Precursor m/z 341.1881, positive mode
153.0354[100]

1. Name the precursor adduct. [M+H]+
2. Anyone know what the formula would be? C17H25FN2O4
3. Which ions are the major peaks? 153.0354 C8H6FO2+
4. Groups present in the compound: amide, alcohol, methoxy, tertiary amine, benzene ring, piperazine, aryl fluoride
5. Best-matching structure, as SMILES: CCOCC(O)CN1CCN(C(=O)c2ccc(OC)cc2F)CC1
6. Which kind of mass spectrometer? Bruker timsTOF Pro 2
7. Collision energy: 40 eV
8. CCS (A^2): 183.9
